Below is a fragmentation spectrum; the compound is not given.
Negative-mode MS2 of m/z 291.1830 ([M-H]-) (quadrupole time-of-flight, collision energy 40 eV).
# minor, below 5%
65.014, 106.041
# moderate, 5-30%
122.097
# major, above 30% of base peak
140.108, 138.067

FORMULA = C15H24N4O2
SMILES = COc1nc(C)cc(NCCC(=O)NC2CCCCC2)n1
